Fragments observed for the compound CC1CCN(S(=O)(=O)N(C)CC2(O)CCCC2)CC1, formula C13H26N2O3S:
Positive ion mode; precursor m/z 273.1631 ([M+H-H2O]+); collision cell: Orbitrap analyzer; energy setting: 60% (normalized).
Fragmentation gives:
- Strong [30-100%]: 157.0107 56.0493 81.0696 98.0961 79.0539 55.0540 97.0073
- Medium [5-30%]: 42.0337
